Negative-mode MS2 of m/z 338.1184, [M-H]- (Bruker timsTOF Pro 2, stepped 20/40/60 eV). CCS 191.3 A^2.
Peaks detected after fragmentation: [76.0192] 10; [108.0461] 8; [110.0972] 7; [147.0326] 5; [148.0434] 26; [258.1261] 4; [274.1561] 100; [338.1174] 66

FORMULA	C15H21N3O4S
SMILES	COc1ccc(C(=O)N2CC(S(=O)(=O)NC3CCCC3)C2)cn1
NAME	N-cyclopentyl-1-(6-methoxypyridine-3-carbonyl)azetidine-3-sulfonamide
